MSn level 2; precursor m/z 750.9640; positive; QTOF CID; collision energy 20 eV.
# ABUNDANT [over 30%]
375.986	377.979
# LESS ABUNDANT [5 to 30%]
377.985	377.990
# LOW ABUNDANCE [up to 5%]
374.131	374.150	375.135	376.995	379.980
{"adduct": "[2M+H]+", "formula": "C13H14BrNO5S"}
